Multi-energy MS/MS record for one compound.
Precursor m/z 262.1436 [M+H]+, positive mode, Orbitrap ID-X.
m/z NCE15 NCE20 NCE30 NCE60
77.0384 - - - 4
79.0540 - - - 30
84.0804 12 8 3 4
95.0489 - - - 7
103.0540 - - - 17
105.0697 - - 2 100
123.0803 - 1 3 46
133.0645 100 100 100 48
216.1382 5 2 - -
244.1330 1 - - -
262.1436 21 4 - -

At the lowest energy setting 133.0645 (C9H9O+) is the base peak; at the highest, 105.0697 (C8H9+) is.
fragments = 133.0645 C9H9O+, 105.0697 C8H9+, 103.0540 C8H7+, 84.0804 C5H10N+, 79.0540 C6H7+
formula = C15H19NO3
smiles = Cc1cc(C)cc(C(=O)N2CCCCC2C(=O)O)c1
name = 1-(3,5-DIMETHYLBENZOYL)PIPERIDINE-2-CARBOXYLIC ACID
